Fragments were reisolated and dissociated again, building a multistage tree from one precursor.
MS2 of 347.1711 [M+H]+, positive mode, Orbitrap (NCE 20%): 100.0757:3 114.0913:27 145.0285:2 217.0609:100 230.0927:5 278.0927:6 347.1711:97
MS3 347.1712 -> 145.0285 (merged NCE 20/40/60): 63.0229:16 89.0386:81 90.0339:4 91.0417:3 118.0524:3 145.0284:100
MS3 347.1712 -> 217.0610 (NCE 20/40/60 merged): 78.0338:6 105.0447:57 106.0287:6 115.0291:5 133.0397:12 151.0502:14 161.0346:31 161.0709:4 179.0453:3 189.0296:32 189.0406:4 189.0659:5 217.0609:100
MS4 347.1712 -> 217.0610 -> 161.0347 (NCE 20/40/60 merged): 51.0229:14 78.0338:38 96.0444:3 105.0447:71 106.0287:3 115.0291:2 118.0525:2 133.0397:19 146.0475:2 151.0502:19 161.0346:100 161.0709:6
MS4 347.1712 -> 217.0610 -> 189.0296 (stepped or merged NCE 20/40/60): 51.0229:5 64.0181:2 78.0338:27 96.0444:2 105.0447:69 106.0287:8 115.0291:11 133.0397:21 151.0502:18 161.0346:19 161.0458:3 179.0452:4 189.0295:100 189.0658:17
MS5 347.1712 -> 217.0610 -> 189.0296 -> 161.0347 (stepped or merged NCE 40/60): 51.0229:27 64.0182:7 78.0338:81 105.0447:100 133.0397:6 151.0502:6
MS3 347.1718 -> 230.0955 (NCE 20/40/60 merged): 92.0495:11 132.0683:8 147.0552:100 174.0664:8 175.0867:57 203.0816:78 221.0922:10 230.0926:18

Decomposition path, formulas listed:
C17H23N4O4+ -(C6H14N2O)-> C11H9N2O3+ -(C3H4O)-> C8H5N2O2+
C17H23N4O4+ -(C6H14N2O)-> C11H9N2O3+ -(C2H4)-> C9H5N2O3+ -(CO)-> C8H5N2O2+
1. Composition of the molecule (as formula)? C17H22N4O4
2. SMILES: CCn1c(=O)c(=O)[nH]c2cc(C(=O)NCC3CN(C)CCO3)ccc21
